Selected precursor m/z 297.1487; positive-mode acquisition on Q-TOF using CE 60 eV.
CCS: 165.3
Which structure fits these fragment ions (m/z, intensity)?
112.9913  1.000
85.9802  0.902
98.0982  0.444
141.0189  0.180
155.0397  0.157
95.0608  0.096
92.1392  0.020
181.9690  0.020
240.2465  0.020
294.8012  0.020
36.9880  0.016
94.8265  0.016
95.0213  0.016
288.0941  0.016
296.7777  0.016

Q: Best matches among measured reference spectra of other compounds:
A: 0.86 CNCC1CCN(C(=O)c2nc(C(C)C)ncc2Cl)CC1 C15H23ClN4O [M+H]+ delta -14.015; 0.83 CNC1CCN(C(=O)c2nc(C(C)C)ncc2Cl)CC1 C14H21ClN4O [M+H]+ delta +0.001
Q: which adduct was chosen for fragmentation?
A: [M+H]+
Q: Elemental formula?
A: C14H21ClN4O
Q: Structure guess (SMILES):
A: CC(C)c1ncc(Cl)c(C(=O)N2CCC(CN)CC2)n1
